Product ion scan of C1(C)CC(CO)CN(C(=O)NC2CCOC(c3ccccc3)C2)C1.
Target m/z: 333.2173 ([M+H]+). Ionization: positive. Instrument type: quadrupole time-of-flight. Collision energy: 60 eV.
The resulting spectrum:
[
#1 77.0391 0.03
#2 82.0288 0.03
#3 88.0397 0.03
#4 91.0545 0.36
#5 93.0703 0.07
#6 95.0859 0.18
#7 96.0452 0.03
#8 110.0970 0.03
#9 112.1126 0.12
#10 115.0548 0.56
#11 117.0704 0.84
#12 127.0552 0.17
#13 128.0626 1.00
#14 130.1228 0.03
#15 141.0707 0.06
#16 143.0861 0.05
]
